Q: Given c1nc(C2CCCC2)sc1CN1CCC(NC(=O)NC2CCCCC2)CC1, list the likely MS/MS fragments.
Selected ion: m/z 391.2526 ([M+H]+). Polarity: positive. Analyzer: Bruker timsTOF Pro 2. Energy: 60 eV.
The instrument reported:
77.039;6 = C6H5+ | 79.055;13 = C6H7+
88.022;8 | 98.007;100 = C4H4NS+
100.022;12 = C4H6NS+ | 105.071;5
115.055;4 | 116.063;5
118.066;3 | 124.022;21 = C6H6NS+
132.082;12 | 133.089;11
134.020;5 = C8H6S+ | 149.043;12 = C9H9S+
154.069;4 = C8H12NS+ | 166.069;34 = C9H12NS+
CCS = 204.8
